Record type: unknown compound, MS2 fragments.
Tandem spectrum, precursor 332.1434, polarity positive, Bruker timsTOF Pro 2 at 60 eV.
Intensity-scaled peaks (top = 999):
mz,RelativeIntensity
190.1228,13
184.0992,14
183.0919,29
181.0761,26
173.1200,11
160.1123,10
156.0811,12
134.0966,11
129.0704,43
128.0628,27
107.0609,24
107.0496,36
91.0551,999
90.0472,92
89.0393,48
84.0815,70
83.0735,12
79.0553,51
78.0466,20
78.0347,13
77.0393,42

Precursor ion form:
[M+H]+
Neutral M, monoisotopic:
331.1354
Annotate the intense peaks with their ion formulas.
91.0551 C7H7+; 90.0472 C7H6+; 89.0393 C7H5+; 84.0815 C5H10N+; 79.0553 C6H7+; 77.0393 C6H5+
Identify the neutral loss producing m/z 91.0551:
C10H15N3O2S
Formula:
C17H21N3O2S
Note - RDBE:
9
Q: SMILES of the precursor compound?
O=S(=O)(c1cccc(CNc2ccccn2)c1)N1CCCCC1
